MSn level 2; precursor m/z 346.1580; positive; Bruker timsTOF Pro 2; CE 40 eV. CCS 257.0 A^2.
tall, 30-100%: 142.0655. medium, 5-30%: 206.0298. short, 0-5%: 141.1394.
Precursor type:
[M+H]+
Uncharged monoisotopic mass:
345.1511
Candidate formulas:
C16H25FNO4P (+0.6 ppm), C18H23N3O2S (-1.1 ppm), C16H17F2N7 (-1.8 ppm), C20H24ClNO2 (+3.4 ppm), C11H28N3O5PS (+5.8 ppm); 59 CHNOPSFCl formulas within 10 ppm
Which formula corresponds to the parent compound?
C18H23N3O2S
What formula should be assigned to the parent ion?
C18H24N3O2S+
Which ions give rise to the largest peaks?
142.0655 C10H8N+
Determine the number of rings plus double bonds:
9
Identify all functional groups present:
tertiary amine, sulfonamide, benzene ring, pyridine, piperazine, pyrrolidine
In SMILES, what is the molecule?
CC1CN2CCCC2CN1S(=O)(=O)Cc1cccc2cccnc12
What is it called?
8-[({3-methyl-octahydropyrrolo[1,2-a]pyrazin-2-yl}sulfonyl)methyl]quinoline
